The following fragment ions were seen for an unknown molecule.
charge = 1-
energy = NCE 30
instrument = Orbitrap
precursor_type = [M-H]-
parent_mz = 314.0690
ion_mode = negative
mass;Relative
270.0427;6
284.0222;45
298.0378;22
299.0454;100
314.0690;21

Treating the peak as [M-H]- leaves a neutral of 314.0690 + 1.0073 = 315.0763 Da.
Taking C16H14ClN3O2 from the 30 candidates at 5 ppm (-3.7 ppm error, RDBE 11).
Fragment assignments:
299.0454 C15H10ClN3O2-, loss of a methyl radical (CH3)
298.0378 C15H9ClN3O2-, loss of CH4
284.0222 C14H7ClN3O2-, loss of C2H6
270.0427 C14H9ClN3O-, loss of C2H4O
The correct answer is Tyrphostin, C16H14ClN3O2, SMILES COc1cc2ncnc(Nc3cccc(Cl)c3)c2cc1OC.
Compound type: Benzodiazines
